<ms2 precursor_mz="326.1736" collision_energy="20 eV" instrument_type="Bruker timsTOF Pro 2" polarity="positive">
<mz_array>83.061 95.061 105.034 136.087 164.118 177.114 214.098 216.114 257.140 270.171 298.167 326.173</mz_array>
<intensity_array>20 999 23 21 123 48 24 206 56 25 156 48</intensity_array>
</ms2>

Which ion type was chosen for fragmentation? [M+H]+. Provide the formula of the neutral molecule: C16H19N7O. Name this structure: N-methyl-N-[(1-methyl-1H-imidazol-2-yl)methyl]-2-(5-phenyl-2H-1,2,3,4-tetrazol-2-yl)propanamide. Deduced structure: c1ccc(-c2nnn(C(C)C(=O)N(C)Cc3nccn3C)n2)cc1.
